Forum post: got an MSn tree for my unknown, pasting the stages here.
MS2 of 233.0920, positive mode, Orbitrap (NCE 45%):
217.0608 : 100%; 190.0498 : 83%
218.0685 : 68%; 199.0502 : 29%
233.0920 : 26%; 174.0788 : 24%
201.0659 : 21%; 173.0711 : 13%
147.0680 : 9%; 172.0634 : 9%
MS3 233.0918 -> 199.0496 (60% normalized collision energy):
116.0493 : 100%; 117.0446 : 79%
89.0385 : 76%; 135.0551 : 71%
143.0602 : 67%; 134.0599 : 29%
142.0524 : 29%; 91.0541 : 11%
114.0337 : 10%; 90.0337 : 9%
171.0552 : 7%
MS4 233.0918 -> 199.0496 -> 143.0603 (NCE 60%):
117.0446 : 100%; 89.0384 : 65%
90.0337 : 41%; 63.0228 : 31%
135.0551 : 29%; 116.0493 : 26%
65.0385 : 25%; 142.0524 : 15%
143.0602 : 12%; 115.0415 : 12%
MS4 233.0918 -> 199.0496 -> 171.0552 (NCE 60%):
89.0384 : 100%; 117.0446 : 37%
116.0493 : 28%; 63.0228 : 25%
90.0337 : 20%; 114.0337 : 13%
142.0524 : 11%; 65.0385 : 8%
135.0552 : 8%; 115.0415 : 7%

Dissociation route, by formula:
C12H13N2O3+ -(CH6O)-> C11H7N2O2+ -(C2O2)-> C9H7N2+
C12H13N2O3+ -(CH6O)-> C11H7N2O2+ -(CO)-> C10H7N2O+
Adduct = [M+H]+
Formula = C12H12N2O3
Smiles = O=C(O)c1ccc(OC)c(-c2ccnn2C)c1
Name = 4-methoxy-3-(1-methyl-1H-pyrazol-5-yl)benzoic acid
